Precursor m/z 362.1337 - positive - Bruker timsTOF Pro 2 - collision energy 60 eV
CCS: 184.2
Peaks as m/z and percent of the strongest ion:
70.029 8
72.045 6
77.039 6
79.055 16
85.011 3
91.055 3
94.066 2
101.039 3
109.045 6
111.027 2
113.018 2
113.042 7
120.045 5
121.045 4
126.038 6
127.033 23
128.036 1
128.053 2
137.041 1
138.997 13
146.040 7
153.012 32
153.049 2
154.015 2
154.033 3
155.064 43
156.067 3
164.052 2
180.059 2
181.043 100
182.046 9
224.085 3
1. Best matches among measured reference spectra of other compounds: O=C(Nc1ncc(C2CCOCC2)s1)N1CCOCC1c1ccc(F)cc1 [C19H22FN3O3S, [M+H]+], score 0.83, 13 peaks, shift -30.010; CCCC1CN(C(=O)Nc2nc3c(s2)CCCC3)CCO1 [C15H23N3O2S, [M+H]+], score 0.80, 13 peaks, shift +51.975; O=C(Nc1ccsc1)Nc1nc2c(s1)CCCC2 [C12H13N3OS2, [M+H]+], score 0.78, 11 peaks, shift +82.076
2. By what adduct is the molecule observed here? [M+H]+
3. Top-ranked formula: C18H20FN3O2S
4. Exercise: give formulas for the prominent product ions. 181.043 C8H9N2OS+; 155.064 C7H11N2S+; 153.012 C6H5N2OS+
5. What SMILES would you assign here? O=C(Nc1nc2c(s1)CCCC2)N1CCOCC1c1ccc(F)cc1
